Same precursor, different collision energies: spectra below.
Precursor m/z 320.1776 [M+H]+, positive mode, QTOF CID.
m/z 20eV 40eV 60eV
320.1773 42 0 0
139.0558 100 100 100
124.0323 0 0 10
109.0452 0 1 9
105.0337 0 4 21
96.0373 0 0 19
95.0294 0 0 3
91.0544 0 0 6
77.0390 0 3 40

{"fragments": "139.0558 C8H8FO+; 105.0337 C7H5O+; 96.0373 C6H5F+; 77.0390 C6H5+", "formula": "C17H22FN3O2", "smiles": "COc1ccc(CN2CCOC(Cn3cc(C)cn3)C2)cc1F", "name": "4-[(3-fluoro-4-methoxyphenyl)methyl]-2-[(4-methyl-1H-pyrazol-1-yl)methyl]morpholine"}
